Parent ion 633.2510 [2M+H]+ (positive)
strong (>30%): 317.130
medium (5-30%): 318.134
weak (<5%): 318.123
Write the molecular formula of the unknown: C17H17FN2O3. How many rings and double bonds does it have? 10. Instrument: Bruker timsTOF Pro 2. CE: 20 eV.
